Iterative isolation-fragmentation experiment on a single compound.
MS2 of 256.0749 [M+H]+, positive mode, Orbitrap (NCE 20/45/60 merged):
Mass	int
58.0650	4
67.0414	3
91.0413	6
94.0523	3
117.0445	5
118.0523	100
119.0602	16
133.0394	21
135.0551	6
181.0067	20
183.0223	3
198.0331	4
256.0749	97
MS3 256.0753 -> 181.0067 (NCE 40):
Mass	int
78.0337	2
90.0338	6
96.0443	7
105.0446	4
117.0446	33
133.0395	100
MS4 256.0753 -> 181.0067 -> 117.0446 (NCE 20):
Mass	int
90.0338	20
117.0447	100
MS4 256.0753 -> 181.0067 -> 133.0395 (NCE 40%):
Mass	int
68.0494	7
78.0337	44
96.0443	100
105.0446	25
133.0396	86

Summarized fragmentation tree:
C10H14N3O3S+ -(C3H9NO)-> C7H5N2O2S+ -(O2S)-> C7H5N2+
C10H14N3O3S+ -(C3H9NO)-> C7H5N2O2S+ -(OS)-> C7H5N2O+
Suggest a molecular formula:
C10H13N3O3S
Write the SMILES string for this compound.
CC(O)CNS(=O)(=O)c1c[nH]c2ncccc12
